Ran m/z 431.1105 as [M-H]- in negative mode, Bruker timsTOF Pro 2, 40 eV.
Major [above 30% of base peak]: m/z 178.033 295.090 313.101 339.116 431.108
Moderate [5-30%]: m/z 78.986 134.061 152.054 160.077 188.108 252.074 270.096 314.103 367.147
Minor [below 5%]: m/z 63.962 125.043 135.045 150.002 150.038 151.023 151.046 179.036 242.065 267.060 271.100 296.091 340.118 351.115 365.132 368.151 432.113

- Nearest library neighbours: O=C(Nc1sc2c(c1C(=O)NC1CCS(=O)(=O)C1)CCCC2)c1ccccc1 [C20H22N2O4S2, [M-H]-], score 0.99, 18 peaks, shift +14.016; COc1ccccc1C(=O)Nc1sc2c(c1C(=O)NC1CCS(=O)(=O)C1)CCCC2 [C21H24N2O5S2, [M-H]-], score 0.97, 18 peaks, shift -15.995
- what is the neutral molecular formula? C21H24N2O4S2
- Deduced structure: Cc1ccc(C(=O)Nc2sc3c(c2C(=O)NC2CCS(=O)(=O)C2)CCCC3)cc1
